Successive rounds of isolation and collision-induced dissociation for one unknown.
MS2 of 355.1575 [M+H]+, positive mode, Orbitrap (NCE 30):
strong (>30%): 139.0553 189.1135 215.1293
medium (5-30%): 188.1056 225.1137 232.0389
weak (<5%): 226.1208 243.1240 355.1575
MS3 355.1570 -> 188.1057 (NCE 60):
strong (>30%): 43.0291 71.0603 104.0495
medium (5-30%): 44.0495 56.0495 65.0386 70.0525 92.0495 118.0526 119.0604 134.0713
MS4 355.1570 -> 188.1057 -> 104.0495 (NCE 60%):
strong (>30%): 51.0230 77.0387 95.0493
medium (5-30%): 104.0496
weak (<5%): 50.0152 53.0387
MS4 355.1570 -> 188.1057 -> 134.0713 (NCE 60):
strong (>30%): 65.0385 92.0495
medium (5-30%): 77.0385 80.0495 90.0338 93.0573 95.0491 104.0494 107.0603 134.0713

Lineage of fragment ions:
C19H20FN4O2+ -(C9H8FO2)-> C10H12N4+ -(C3H6N3)-> C7H6N+
Q: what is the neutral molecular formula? C19H19FN4O2
Structure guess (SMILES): CCc1nc(-c2ccccc2NC(=O)C(C)Oc2ccccc2F)n[nH]1
